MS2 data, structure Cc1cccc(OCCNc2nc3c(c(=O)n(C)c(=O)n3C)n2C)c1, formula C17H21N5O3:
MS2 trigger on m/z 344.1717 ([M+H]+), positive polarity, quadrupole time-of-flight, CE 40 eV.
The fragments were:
|m/z|Abundance|label|
|---:|---:|---:|
|259.156|3||
|236.115|40|C10H14N5O2+|
|221.092|3||
|209.091|49||
|208.084|22|C8H10N5O2+|
|194.068|2|C7H8N5O2+|
|181.073|7|C7H9N4O2+|
|179.093|100||
|164.070|27||
|152.070|11||
|151.098|10|C7H11N4+|
|151.062|5|C6H7N4O+|
|149.047|3|C6H5N4O+|
|136.075|5|C8H10NO+|
|135.081|3|C9H11O+|
|124.075|2||
|111.056|2||
|110.072|23||
|94.041|3||
|83.061|8||
Collision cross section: 182.4
